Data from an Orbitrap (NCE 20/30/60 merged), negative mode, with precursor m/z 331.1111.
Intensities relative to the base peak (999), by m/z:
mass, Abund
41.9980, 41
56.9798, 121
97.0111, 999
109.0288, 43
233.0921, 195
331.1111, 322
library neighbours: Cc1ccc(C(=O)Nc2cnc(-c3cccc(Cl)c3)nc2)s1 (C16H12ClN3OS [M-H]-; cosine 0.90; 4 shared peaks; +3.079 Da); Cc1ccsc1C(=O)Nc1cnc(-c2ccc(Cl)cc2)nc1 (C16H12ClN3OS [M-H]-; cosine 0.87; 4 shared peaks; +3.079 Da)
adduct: [M-H]-
formula: C17H20N2O3S
fragments: 233.0921 C12H13N2O3-; 109.0288 C6H5O2-; 97.0111 C5H5S-; 41.9980 CNO-
rdbe: 9
smiles: C1CC(CNC(=O)c2cc(C)cs2)CCN1C(=O)c1ccoc1
